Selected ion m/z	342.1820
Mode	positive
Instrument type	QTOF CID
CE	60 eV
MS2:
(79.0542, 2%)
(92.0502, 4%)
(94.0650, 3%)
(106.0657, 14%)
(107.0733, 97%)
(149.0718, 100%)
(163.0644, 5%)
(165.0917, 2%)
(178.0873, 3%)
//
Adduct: [M+H]+
Neutral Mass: 341.1739
Precursor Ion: C19H24N3O3+
Fragments: 178.0873 C10H12NO2+, 163.0644 C9H9NO2+, 149.0718 C8H9N2O+, 107.0733 C7H9N+, 106.0657 C7H8N+, 92.0502 C6H6N+
Formula: C19H23N3O3
Rdbe: 10
Groups: methoxy; urea; benzene ring; pyridine
Smiles: c1(C)ccc(CNC(=O)N2CCc3cc(OC)c(OC)cc3C2)cn1
